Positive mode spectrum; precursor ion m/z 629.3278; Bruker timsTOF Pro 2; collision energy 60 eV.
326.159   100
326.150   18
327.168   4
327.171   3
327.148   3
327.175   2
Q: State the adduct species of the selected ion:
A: [2M+Na]+
Q: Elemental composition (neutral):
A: C15H21N5O2
